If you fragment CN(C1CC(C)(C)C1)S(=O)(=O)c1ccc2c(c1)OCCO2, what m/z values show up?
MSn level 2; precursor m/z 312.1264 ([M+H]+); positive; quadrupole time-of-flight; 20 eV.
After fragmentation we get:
+ (<5%): 151.040. ++ (5-30%): 83.086 [C6H11+], 135.045 [C8H7O2+]. +++ (>30%): 199.007 [C8H7O4S+], 230.049 [C9H12NO4S+].
